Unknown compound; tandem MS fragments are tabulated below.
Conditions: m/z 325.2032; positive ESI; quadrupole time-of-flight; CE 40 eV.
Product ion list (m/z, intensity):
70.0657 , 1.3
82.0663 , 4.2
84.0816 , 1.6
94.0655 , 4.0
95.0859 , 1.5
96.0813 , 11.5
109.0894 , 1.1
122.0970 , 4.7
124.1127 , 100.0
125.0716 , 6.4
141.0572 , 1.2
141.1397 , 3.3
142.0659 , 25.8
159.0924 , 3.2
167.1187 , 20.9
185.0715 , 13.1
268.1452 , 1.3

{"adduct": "[M+H]+", "neutral_mass": "324.1950", "precursor_ion": "C19H25N4O+", "fragments": "167.1187 C9H15N2O+, 142.0659 C10H8N+, 124.1127 C8H14N+", "formula": "C19H24N4O", "rdbe": "10", "groups": "tertiary amine, urea, benzene ring, pyridine, piperidine", "smiles": "C=CCN1CCC(NC(=O)NCc2ccc3ncccc3c2)CC1", "name": "3-[1-(prop-2-en-1-yl)piperidin-4-yl]-1-[(quinolin-6-yl)methyl]urea"}
